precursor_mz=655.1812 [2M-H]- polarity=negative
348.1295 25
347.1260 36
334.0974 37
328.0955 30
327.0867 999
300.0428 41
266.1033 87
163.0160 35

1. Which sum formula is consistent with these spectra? C14H12F4N4O
2. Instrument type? Bruker timsTOF Pro 2
3. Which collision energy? 40 eV
4. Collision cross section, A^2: 236.5
